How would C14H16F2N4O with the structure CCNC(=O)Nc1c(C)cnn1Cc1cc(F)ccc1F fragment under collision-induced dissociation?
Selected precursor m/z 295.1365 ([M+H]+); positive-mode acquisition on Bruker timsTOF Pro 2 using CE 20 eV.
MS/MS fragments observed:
big peaks | 127.036 [C7H5F2+], 224.100 [C11H12F2N3+], 250.079 [C12H10F2N3O+], 295.137 [C14H17F2N4O+]
mid-size peaks | 172.094
small peaks | 124.051 [C5H6N3O+]
CCS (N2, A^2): 166.5
